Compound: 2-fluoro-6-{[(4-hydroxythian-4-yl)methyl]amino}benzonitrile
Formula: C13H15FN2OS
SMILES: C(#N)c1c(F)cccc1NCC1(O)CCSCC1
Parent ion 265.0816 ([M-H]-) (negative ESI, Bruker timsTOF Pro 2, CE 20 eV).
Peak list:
ProductMz Height
115.0241 0.07
120.0257 0.46
135.0366 0.48
149.0522 0.29
203.0625 0.12
265.0824 1.00
Collision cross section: 158.9
